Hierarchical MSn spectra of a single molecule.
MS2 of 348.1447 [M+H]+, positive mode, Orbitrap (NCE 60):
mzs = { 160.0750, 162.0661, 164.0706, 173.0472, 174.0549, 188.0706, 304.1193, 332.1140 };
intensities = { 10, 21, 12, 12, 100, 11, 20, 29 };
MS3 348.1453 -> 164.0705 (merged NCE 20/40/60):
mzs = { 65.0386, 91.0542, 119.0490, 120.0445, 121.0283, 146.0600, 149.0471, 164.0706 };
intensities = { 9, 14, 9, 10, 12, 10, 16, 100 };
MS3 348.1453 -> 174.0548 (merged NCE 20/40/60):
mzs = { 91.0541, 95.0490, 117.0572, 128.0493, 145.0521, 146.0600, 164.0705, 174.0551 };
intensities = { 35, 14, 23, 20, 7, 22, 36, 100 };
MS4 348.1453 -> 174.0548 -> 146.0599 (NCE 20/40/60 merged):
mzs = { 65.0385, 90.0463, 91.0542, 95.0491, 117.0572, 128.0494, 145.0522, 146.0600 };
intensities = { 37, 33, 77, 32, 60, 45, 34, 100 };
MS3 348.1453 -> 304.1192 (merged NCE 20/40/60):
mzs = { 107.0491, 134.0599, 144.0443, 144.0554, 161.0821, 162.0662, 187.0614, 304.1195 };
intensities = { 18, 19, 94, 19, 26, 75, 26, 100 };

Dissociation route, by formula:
C19H18N5O2+ -(C9H10N4)-> C10H8NO2+ -(CO)-> C9H8NO+
C19H18N5O2+ -(C2H4O)-> C17H14N5O+
{"formula": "C19H17N5O2", "smiles": "CC1(C)C(=O)Nc2ccc(C(=O)Nc3ccc(-n4cnnc4)cc3)cc21"}
